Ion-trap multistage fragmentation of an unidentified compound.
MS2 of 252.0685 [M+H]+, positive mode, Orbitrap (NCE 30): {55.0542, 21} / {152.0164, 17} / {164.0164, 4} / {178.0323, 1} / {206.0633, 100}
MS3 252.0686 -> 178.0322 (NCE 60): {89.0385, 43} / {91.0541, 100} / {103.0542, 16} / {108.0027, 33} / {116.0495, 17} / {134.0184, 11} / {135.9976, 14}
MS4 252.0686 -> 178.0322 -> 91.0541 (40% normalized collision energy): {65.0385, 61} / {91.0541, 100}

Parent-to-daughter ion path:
C12H14NO3S+ -(C3H6O2)-> C9H8NOS+
Q: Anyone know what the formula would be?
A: C12H13NO3S
Q: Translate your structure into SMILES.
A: CC(C)C(C(=O)O)n1sc2ccccc2c1=O
